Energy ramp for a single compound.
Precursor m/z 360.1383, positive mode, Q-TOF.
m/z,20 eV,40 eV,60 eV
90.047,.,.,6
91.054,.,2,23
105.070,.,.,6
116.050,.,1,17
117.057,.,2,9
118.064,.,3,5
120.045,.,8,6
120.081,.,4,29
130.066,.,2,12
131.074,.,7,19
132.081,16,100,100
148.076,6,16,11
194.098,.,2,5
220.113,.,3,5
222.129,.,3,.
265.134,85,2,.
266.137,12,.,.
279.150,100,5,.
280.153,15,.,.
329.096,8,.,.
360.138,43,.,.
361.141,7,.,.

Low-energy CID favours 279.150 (C18H19N2O+), whereas high-energy CID favours 132.081 (C9H10N+).
- In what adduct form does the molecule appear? [M+H]+
- Major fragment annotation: 279.150 C18H19N2O+; 265.134 C17H17N2O+; 148.076 C9H10NO+; 132.081 C9H10N+; 131.074 C9H9N+; 130.066 C9H8N+; 120.081 C8H10N+; 116.050 C8H6N+
- what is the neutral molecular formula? C18H21N3O3S
- Best-matching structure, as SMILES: CNC(=O)c1ccc(CN2CCCc3ccc(S(N)(=O)=O)cc32)cc1
- Proposed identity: N-methyl-4-[(7-sulfamoyl-1,2,3,4-tetrahydroquinolin-1-yl)methyl]benzamide
